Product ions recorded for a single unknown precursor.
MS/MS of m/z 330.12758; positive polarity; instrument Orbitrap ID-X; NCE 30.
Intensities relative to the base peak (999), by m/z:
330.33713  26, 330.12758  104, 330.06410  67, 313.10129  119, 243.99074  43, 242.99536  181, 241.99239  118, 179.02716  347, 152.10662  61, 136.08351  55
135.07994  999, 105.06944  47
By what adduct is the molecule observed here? [M+NH4]+. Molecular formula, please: C17H16N2O2S. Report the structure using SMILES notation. Cc1ccccc1NC(=O)NCc1ccc(-c2cccs2)o1.
